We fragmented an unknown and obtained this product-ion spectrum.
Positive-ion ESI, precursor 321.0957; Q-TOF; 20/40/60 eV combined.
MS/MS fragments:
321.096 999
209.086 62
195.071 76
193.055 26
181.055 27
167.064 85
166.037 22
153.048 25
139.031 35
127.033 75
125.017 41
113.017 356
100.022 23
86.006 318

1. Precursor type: [M+H]+
2. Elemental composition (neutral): C13H16N6S2
3. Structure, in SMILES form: Cc1cn2nc(N3CCN(c4nccs4)C(C)C3)sc2n1
